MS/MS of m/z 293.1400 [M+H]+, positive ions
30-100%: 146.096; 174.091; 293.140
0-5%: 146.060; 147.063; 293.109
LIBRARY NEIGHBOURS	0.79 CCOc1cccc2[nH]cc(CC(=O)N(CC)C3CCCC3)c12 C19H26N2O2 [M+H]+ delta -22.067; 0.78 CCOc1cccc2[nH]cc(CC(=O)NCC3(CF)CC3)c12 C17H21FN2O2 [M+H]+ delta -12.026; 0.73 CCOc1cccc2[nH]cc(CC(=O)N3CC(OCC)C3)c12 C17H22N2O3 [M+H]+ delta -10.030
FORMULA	C17H16N4O
FRAGMENTS	174.091 C11H12NO+, 146.096 C10H12N+
SMILES	c1cccc2nnn(CC(=O)N3c4ccccc4CC3C)c12
INSTRUMENT	Orbitrap ID-X
COLLISION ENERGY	20% (normalized)
